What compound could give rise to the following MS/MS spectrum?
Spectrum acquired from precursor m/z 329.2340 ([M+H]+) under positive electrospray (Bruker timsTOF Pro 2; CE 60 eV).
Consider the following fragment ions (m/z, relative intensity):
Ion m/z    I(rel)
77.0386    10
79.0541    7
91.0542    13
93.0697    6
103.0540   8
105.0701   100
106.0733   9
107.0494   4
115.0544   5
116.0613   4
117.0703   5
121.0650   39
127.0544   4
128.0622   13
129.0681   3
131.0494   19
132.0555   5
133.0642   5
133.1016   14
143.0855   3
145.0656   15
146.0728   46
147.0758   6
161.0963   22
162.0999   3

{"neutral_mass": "328.2263", "precursor_ion": "C19H29N4O+", "fragments": "161.0963 C11H13O+; 146.0728 C8H8N3+; 131.0494 C9H7O+; 121.0650 C8H9O+; 105.0701 C8H9+", "diagnostic_ions": "91.0542 = benzyl/tropylium; 77.0386 = phenyl", "formula": "C19H28N4O", "rdbe": "8", "groups": "secondary amine; tertiary amine; benzene ring; pyrazole", "smiles": "Cc1ccc2c(c1)OCCCC2NCC(c1cnn(C)c1)N(C)C", "name": "N-[2-(dimethylamino)-2-(1-methyl-1H-pyrazol-4-yl)ethyl]-8-methyl-2,3,4,5-tetrahydro-1-benzoxepin-5-amine"}
